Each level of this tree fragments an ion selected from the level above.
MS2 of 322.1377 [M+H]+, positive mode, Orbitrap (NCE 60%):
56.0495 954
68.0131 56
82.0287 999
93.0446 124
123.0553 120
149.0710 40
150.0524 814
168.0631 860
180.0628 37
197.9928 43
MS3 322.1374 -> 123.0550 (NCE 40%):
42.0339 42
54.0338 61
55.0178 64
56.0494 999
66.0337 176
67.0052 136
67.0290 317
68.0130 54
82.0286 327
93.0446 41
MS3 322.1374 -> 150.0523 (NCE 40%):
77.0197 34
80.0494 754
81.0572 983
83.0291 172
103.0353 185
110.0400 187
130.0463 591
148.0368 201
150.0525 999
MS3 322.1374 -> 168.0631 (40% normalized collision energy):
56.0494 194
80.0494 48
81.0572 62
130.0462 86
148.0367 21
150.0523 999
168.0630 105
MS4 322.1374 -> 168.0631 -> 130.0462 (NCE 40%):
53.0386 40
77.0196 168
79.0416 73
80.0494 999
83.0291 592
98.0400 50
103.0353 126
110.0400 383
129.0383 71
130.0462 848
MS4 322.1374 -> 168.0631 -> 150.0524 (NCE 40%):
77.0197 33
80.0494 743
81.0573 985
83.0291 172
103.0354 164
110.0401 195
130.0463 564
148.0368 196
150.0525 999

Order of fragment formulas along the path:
C13H19F3N3O3+ -(C7H12F3NO2)-> C6H7N2O+
C13H19F3N3O3+ -(C7H12N2O3)-> C6H7F3N+
C13H19F3N3O3+ -(C7H10N2O2)-> C6H9F3NO+ -(FH3O)-> C6H6F2N+
C13H19F3N3O3+ -(C7H10N2O2)-> C6H9F3NO+ -(H2O)-> C6H7F3N+
- Elemental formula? C13H18F3N3O3
- Tentative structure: COCc1nc(OC)cc(N2CCC(O)(C(F)(F)F)CC2)n1
- Any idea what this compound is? 1-[6-methoxy-2-(methoxymethyl)pyrimidin-4-yl]-4-(trifluoromethyl)piperidin-4-ol
